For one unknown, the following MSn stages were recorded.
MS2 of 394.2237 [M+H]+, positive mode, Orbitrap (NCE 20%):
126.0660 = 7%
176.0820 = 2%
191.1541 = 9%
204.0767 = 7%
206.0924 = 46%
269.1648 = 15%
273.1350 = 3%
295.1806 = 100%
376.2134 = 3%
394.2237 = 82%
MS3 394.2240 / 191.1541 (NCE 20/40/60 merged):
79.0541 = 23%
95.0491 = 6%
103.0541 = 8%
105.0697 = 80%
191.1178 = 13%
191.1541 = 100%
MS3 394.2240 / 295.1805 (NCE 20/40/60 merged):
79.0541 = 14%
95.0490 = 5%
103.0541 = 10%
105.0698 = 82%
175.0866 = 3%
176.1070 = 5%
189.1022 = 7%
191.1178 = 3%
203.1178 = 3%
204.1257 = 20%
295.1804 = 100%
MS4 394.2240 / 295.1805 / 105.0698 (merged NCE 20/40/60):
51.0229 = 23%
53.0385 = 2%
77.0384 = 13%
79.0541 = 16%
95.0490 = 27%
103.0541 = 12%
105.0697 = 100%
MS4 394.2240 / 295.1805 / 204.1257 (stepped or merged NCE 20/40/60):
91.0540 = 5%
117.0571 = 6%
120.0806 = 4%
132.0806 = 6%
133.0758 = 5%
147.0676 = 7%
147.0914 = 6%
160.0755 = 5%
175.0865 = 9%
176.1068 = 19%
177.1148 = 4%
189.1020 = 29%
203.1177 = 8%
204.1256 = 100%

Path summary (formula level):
C22H28N5O2+, minus C10H9N3O2 gives C12H19N2+
1. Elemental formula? C22H27N5O2
2. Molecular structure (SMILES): c1(C)c(CC(=O)N2CCN(CCc3ccccc3)CC2)c(C)nc2cc(=O)[nH]n12
